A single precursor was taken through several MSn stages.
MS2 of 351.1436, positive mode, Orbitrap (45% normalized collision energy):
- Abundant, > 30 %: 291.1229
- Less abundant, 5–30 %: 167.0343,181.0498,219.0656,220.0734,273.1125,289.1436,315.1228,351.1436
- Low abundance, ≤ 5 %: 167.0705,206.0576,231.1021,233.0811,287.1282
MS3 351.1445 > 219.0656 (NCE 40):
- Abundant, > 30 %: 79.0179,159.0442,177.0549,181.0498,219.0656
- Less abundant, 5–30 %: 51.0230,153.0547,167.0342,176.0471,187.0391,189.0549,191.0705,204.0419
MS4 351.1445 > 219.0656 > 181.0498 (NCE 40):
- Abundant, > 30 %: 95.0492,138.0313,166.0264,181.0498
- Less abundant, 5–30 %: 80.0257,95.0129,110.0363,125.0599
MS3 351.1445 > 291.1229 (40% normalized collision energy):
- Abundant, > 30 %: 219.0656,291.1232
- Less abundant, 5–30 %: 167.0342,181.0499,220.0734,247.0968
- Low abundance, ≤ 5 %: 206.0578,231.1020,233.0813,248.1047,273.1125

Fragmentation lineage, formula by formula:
C18H23O7+ -(C6H12O3)-> C12H11O4+ -(C3H2)-> C9H9O4+
C18H23O7+ -(C2H4O2)-> C16H19O5+
Adduct: [M+H]+
Formula: C18H22O7
Smiles: COc1cc(OC)c2c(=O)cc(CC(O)CCCCC(=O)O)oc2c1
